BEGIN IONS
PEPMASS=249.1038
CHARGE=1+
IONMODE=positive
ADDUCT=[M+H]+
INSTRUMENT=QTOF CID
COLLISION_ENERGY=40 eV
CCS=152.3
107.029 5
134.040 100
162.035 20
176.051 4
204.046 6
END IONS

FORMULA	C13H13FN2O2
GROUPS	amide, benzene ring, aryl fluoride
SMILES	Cc1oc(-c2ccccc2F)nc1C(=O)N(C)C
